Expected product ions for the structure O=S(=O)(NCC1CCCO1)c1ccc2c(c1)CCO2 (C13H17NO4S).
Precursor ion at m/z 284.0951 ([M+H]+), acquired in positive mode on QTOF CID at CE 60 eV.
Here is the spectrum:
strong (>30%): 91.0546 [C7H7+] 119.0494 [C8H7O+]
medium (5-30%): 65.0388 [C5H5+] 77.0393 [C6H5+] 84.0805 [C5H10N+] 107.0498 [C7H7O+] 135.0453
weak (<5%): 67.0541 [C5H7+] 79.0544 [C6H7+]
CCS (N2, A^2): 164.4
